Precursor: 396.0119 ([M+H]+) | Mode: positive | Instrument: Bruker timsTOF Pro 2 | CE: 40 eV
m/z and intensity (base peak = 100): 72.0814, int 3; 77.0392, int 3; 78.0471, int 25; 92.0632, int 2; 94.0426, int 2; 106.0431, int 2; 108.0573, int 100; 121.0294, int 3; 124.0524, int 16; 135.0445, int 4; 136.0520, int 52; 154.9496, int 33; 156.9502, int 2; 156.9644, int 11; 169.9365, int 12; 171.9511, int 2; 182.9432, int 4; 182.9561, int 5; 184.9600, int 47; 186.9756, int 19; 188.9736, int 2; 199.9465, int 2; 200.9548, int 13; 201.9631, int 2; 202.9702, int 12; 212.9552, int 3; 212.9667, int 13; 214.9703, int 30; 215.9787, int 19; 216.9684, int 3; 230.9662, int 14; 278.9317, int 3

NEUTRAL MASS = 395.0038
FORMULA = C13H18BrNO6S
SMILES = COc1cc(S(=O)(=O)N(CC(=O)O)C(C)C)c(OC)cc1Br
